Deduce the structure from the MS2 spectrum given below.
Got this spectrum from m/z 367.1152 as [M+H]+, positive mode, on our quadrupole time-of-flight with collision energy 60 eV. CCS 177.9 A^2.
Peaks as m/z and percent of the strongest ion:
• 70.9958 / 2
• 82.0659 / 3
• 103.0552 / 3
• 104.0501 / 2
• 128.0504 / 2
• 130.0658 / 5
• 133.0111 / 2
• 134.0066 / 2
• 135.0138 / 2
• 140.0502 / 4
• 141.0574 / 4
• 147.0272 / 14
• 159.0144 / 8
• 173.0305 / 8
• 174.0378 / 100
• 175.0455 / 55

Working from [M+H]+: M = 367.1152 - 1.0073 = 366.1079 Da.
Within 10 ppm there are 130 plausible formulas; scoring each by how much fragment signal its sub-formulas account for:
C17H20ClFN4S -0.5 ppm, 100%
C15H16F2N6OS +1.3 ppm, 100%
C12H17F3N6O2S -1.8 ppm, 100%
C17H22N2O3S2 +2.0 ppm, 100%
C14H18ClF3N4O2 +2.4 ppm, 100%
Tied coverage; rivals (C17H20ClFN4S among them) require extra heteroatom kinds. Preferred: C17H22N2O3S2, +2.0 ppm, RDBE 8.
What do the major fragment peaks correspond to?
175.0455 C10H9NS+, loss of C7H14NO3S
174.0378 C10H8NS+, loss of C7H15NO3S
Pieces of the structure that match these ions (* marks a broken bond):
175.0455 *c1cccc(-c2nc(C)cs2)c1
174.0378 *c1cccc(-c2nc(C)cs2)c1
Answer: C17H22N2O3S2, c1(-c2nc(C)cs2)cccc(S(=O)(=O)N2CCCC(OCC)C2)c1
